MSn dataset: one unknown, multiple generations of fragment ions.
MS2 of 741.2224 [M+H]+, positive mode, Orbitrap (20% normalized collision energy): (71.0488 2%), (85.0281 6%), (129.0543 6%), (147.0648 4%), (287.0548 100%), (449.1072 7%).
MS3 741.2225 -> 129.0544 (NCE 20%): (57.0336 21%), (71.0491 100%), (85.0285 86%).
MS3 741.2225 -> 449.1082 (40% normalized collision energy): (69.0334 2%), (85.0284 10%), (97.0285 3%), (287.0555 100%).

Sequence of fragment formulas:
C33H41O19+ -(C27H32O16)-> C6H9O3+
C33H41O19+ -(C12H20O8)-> C21H21O11+
Formula: C33H40O19. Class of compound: Phenylpropanoids and polyketides > Flavonoids > Flavonoid glycosides. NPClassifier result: Shikimates and Phenylpropanoids; Flavonoids. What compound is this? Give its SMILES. CC1OC(OCC2OC(Oc3c(-c4ccc(O)cc4)oc4cc(O)cc(O)c4c3=O)C(OC3OC(C)C(O)C(O)C3O)C(O)C2O)C(O)C(O)C1O. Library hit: Clitorin. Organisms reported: Lysimachia nummularia, Lysimachia fortunei, Lysimachia christinae, Ginkgo biloba and others.
